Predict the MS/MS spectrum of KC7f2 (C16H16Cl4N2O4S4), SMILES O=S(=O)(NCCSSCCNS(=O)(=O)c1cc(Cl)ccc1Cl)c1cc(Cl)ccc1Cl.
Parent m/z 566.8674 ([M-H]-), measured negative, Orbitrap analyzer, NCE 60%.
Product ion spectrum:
tall (> 30 %) at m/z 219.929, 223.934.
medium (5–30 %) at m/z 77.965 [NO2S-], 144.961 [C6H3Cl2-], 159.972, 174.962 [C6H4ClO2S-], 181.983 [C8H5ClNS-].
short (≤ 5 %) at m/z 187.957 [C6H3ClNO2S-].
